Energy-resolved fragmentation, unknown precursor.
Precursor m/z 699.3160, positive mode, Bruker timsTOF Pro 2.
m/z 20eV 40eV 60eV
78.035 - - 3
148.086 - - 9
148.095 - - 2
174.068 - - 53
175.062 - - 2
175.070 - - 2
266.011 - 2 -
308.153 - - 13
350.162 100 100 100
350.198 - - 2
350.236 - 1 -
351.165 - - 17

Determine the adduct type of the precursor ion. [2M+H]+
Based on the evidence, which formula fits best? C19H19N5O2
Putative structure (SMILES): CC(=O)N1CCc2cc(NC(=O)c3cnc4c(c3)c(C)nn4C)ccc21
